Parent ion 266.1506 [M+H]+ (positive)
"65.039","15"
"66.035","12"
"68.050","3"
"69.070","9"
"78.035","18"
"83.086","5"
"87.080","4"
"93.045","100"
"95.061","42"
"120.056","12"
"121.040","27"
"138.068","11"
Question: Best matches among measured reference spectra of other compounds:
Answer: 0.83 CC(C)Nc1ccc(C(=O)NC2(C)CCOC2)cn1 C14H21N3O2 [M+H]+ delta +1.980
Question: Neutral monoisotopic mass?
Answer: 265.1426
Question: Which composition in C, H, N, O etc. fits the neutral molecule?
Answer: C13H19N3O3
Question: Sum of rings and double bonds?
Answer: 6
Question: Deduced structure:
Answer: CCC(CC)(CC(=O)O)NC(=O)c1ccc(C)nn1
Question: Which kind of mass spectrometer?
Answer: Bruker timsTOF Pro 2
Question: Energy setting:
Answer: 60 eV
Question: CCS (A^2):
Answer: 161.6
